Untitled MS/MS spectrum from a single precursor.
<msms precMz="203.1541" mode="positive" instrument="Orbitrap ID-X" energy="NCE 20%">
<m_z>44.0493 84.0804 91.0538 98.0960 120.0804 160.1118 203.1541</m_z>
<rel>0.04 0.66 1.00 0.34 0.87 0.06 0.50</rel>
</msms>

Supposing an [M+H]+ ion, M works out to 203.1541 - 1.0073 = 202.1468 Da.
Lone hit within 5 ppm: C13H18N2; error -0.9 ppm; RDBE 6.
Fragment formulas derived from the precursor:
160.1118 C11H14N+, loss of C2H5N
120.0804 C8H10N+, loss of C5H9N
98.0960 C6H12N+, loss of C7H7N
91.0538 C7H7+, loss of C6H12N2; benzyl/tropylium
84.0804 C5H10N+, loss of C8H9N
The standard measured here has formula C13H18N2 and structure c1ccc(CN2CC3(CCCN3)C2)cc1.
